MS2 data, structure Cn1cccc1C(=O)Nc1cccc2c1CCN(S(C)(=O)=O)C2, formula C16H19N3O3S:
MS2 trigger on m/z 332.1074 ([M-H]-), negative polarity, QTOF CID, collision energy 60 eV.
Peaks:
63.9632,11  78.9745,65  78.9864,13  80.0502,11  93.9977,100  118.0285,3  171.0564,26  234.1028,4  234.1058,3  252.1154,17
